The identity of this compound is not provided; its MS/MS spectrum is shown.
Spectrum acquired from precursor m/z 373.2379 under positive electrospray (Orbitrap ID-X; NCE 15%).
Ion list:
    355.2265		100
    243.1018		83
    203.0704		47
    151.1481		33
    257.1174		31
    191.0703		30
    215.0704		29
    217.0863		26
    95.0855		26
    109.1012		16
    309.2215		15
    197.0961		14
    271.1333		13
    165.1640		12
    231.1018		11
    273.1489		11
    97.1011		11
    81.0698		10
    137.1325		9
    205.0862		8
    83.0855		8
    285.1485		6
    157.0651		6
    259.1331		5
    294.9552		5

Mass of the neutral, [M+H-H2O]+ basis: 373.2379 + 17.0033 = 390.2412 Da
Candidates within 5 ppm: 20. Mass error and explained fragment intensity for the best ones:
C16H34N6O3S -0.3 ppm, 60%
C23H34O5 +1.4 ppm, 99%
C21H36F2O2S +2.0 ppm, 93%
C18H35ClN4O3 +3.6 ppm, 93%
Result: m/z 309.2215 explained (C22H29O+, C23H34O5); not explained (C21H36F2O2S).
Top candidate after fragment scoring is C23H34O5 at +1.4 ppm with RDBE 7.
Sub-formulas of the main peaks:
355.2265 C23H31O3+, loss of water (H2O)
257.1174 C16H17O3+, loss of C7H16O
243.1018 C15H15O3+, loss of C8H18O
203.0704 C12H11O3+, loss of C11H22O
151.1481 C11H19+, loss of C12H14O4
Give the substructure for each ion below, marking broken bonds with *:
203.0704 *C1Cc2cccc(OCC(=O)O)c2CC1*
On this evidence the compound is Treprostinil (C23H34O5), SMILES CCCCCC(O)CCC1C(O)CC2Cc3c(cccc3OCC(=O)O)CC21.
How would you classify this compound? Phenoxyacetic acid derivatives
